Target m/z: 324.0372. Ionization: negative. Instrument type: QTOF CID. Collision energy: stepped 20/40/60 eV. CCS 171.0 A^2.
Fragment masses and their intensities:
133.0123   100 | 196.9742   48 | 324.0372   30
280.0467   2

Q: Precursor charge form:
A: [M-H]-
Q: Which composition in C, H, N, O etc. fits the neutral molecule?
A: C14H15NO4S2
Q: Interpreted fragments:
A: 196.9742 C8H5O2S2-; 133.0123 C8H5S-
Q: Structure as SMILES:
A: O=C(O)C1CCCCN1S(=O)(=O)c1csc2ccccc12
Q: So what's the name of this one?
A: 1-(1-benzothiophene-3-sulfonyl)piperidine-2-carboxylic acid
